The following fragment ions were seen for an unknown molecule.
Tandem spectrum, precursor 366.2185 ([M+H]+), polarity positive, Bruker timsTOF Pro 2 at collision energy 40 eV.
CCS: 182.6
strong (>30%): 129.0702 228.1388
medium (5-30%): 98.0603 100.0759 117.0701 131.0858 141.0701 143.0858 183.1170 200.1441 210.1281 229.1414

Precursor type [M+H]+; M(neutral) = 366.2185 - 1.0073 = 365.2112 Da.
34 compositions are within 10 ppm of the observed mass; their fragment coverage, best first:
C22H27N3O2 +2.5 ppm, 94%
C15H24FN9O +6.7 ppm, 94%
C19H28FN3O3 -0.7 ppm, 88%
Parsimony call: C22H27N3O2 (+2.5 ppm, RDBE 11) beats C15H24FN9O, which covers the fragments equally but needs more heteroatom kinds.
The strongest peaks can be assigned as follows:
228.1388 C15H18NO+, loss of C7H10N2O
210.1281 C15H16N+, loss of C7H12N2O2
200.1441 C14H18N+, loss of C8H10N2O2
143.0858 C11H11+, loss of C11H17N3O2
141.0701 C11H9+, loss of C11H19N3O2
131.0858 C10H11+, loss of C12H17N3O2
129.0702 C10H9+, loss of C12H19N3O2
117.0701 C9H9+, loss of C13H19N3O2
100.0759 C5H10NO+, loss of C17H18N2O
Our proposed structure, Cc1noc(C2CC2)c1NC(=O)N1CCCC1C1CCCc2ccccc21, matches the formula C22H27N3O2.
